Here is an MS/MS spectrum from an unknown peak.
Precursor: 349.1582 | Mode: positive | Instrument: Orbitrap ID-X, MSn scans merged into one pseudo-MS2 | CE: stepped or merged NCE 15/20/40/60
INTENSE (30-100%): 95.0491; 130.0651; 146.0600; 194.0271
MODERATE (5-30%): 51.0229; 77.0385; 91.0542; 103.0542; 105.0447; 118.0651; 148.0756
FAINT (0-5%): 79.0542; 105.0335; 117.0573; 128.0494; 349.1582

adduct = [M+H]+
neutral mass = 348.1508
precursor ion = C18H25N2O3S+
diagnostic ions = 77.0385 = phenyl
formula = C18H24N2O3S
smiles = c1cccc2c(S(=O)(=O)NC(=O)CCCC3CCCC3)cn(C)c12
